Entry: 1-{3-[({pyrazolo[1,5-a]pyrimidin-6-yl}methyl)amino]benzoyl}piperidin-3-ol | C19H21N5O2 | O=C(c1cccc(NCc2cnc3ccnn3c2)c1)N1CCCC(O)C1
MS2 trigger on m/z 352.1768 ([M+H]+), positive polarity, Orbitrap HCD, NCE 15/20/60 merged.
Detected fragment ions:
strong (>30%): 84.081 [C5H10N+] 132.055 [C7H6N3+] 269.104 352.177 [C19H22N5O2+]
medium (5-30%): 130.065 [C9H8N+] 133.063 [C7H7N3+] 181.076 [C12H9N2+] 196.087 223.098 [C13H11N4+] 251.093 [C14H11N4O+]
weak (<5%): 56.049 [C3H6N+] 122.034 155.060 [C10H7N2+] 157.063 169.076 [C11H9N2+] 183.079 206.071 [C13H8N3+] 208.087 [C13H10N3+] 334.166 [C19H20N5O+]
